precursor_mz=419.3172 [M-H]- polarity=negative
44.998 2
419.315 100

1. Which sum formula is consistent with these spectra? C26H44O4
2. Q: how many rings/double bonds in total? 5
3. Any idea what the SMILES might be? CCC1C(O)C2C3CCC(C(C)CCC(=O)O)C3(C)CCC2C2(C)CCC(O)CC12
4. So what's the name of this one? Obeticholic acid
5. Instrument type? Orbitrap ID-X
6. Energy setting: NCE 20
